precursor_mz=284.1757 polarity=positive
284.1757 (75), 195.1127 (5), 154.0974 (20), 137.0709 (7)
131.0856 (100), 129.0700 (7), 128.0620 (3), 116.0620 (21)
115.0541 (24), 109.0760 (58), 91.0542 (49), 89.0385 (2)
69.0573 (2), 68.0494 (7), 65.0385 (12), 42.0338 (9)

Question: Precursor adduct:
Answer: [M+H]+
Question: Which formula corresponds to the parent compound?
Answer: C17H21N3O
Question: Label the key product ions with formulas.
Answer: 154.0974 C7H12N3O+; 137.0709 C7H9N2O+; 131.0856 C10H11+; 116.0620 C9H8+; 115.0541 C9H7+; 109.0760 C6H9N2+; 91.0542 C7H7+; 42.0338 C2H4N+
Question: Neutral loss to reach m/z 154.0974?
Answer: C10H10
Question: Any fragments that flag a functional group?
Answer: 91.0542 = benzyl/tropylium
Question: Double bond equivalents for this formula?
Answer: 9
Question: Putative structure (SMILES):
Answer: Cc1ccc2c(c1)CCC2NC(=O)Cc1c(C)n[nH]c1C
Question: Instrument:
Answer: Orbitrap ID-X, MSn scans merged into one pseudo-MS2
Question: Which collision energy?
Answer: stepped or merged NCE 20/30/40/60
